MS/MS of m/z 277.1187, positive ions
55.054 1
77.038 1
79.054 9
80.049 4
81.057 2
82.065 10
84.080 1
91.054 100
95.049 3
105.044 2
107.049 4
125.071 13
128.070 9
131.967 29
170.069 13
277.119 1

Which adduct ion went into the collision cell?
[M+H]+
Possible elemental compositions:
C14H22ClFS (-0.2 ppm), C14H16N2O4 (+1.5 ppm), C15H12N6 (-3.3 ppm), C17H15F3 (-4.2 ppm); 13 CHNOPSFCl formulas within 5 ppm
Elemental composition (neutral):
C14H16N2O4
Which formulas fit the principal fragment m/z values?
170.069 C7H10N2O3+; 125.071 C6H9N2O+; 91.054 C7H7+; 82.065 C5H8N+; 79.054 C6H7+
Substructure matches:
carboxylic acid; urea; benzene ring; piperidine
Structure, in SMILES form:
c1cccc(CON2C(=O)N3CC2CCC3C(=O)O)c1
Which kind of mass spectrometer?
Orbitrap ID-X
Energy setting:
NCE 30
